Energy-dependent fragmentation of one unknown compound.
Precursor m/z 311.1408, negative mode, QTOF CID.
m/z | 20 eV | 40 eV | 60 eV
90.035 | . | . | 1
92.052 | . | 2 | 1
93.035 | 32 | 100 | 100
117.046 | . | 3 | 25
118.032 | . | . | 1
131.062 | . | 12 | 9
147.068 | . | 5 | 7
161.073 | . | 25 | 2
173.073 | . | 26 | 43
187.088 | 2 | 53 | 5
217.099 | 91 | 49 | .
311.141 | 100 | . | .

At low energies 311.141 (C18H19N2O3-) dominates the spectrum; 93.035 (C6H5O-) does so at high energies.
Precursor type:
[M-H]-
Which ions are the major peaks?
217.099 C12H13N2O2-, 187.088 C11H11N2O-, 173.073 C10H9N2O-, 161.073 C9H9N2O-, 131.062 C8H7N2-, 117.046 C7H5N2-, 93.035 C6H5O-
Best-fit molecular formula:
C18H20N2O3
SMILES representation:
CCC(=O)Nc1cccc(C(=O)NCCOc2ccccc2)c1
